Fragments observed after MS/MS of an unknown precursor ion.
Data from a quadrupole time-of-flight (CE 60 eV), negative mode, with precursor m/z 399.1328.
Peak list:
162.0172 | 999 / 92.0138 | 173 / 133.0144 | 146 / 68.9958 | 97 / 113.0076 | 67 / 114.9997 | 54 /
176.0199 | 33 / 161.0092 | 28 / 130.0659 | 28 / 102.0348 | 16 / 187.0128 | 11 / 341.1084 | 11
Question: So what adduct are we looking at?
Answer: [M-H]-
Question: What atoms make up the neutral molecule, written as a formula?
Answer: C22H19F3N2O2
Question: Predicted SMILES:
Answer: Cc1ccc(C(NC(=O)c2ccc(C(F)(F)F)[nH]c2=O)c2ccccc2)cc1C
